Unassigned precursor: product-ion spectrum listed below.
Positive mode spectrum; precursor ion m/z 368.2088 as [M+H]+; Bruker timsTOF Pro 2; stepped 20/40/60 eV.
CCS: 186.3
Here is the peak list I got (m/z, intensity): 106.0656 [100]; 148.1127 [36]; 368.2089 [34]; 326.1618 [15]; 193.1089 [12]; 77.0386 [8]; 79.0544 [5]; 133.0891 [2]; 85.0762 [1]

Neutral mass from [M+H]+: 368.2088 - 1.0073 = 367.2015 Da.
Exam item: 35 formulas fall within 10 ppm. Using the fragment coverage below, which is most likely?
C20H25N5O2 +1.9 ppm, 100%
C20H33NOS2 +3.2 ppm, 99%
C15H26ClN9 +4.2 ppm, 93%
C19H29NO6 +5.5 ppm, 93%
Anyone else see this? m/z 85.0762 fits C4H9N2+ from C20H25N5O2 but nothing from C20H33NOS2.
Best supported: C20H25N5O2, mass error +1.9 ppm, RDBE 11.
Annotated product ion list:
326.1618 C17H20N5O2+, loss of propene (C3H6)
193.1089 C9H13N4O+, loss of C11H13NO
148.1127 C10H14N+, loss of C10H12N4O2
106.0656 C7H8N+, loss of C13H18N4O2
79.0544 C6H7+, loss of C14H19N5O2
77.0386 C6H5+, loss of C14H21N5O2; phenyl
Hit: 2-methyl-5-(4-{2-[phenyl(propan-2-yl)amino]acetyl}piperazin-1-yl)-1,3-oxazole-4-carbonitrile, C20H25N5O2, Cc1nc(C#N)c(N2CCN(C(=O)CN(c3ccccc3)C(C)C)CC2)o1
